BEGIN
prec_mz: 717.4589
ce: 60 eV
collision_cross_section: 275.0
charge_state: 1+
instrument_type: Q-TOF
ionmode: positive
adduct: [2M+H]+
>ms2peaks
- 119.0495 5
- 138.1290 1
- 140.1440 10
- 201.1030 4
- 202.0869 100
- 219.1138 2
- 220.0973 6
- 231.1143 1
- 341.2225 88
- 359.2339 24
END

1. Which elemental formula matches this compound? C21H30N2O3
2. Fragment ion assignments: 359.2339 C21H31N2O3+, 341.2225 C21H29N2O2+, 202.0869 C12H12NO2+
3. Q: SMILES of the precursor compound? O=C(NCC1(CCO)CCCCC1)c1cccc(CN2CCCC2=O)c1
